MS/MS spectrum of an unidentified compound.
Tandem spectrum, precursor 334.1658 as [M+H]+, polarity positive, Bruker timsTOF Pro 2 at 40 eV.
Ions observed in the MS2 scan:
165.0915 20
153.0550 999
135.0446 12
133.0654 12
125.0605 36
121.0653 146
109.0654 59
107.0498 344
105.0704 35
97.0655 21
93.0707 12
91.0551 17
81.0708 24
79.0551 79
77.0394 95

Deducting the [M+H]+ adduct from the precursor gives 334.1658 - 1.0073 = 333.1585 Da.
Got 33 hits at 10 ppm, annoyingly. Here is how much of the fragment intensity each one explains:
C11H23N7O3S +0.6 ppm, 99%
C18H23NO5 +2.7 ppm, 99%
C12H24N5O4P +5.8 ppm, 99%
Equal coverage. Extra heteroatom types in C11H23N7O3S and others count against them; C18H23NO5 stands (+2.7 ppm, RDBE 8).
Sub-formulas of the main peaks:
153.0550 C8H9O3+, loss of C10H15NO2
125.0605 C7H9O2+, loss of C11H15NO3
121.0653 C8H9O+, loss of C10H15NO4
109.0654 C7H9O+, loss of C11H15NO4
107.0498 C7H7O+, loss of C11H17NO4
105.0704 C8H9+, loss of C10H15NO5
79.0551 C6H7+, loss of C12H17NO5
77.0394 C6H5+, loss of C12H19NO5
Identification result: 5-(1-{2-[5-(methoxymethyl)furan-2-yl]pyrrolidin-1-yl}ethyl)-3-methylfuran-2-carboxylic acid (C18H23NO5) with SMILES c1(COC)ccc(C2CCCN2C(C)c2cc(C)c(C(=O)O)o2)o1.
